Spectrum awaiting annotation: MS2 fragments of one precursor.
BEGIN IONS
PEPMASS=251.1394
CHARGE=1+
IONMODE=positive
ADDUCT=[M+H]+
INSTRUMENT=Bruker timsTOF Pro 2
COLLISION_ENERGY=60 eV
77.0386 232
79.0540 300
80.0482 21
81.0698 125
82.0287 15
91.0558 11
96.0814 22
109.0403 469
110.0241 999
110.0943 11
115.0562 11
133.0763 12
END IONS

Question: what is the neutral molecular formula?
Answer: C13H18N2O3
Question: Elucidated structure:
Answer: c1(C(=O)N2CCOC3CCCCC32)cc(C)on1
